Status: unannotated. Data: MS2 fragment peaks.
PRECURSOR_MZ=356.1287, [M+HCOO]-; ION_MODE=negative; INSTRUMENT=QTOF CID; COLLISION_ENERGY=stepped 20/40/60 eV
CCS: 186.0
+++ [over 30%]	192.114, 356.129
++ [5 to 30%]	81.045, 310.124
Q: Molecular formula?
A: C14H21N3O3S
Q: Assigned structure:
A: Cc1c(C(=O)NC2CCCC2)cnn1C1CCS(=O)(=O)C1
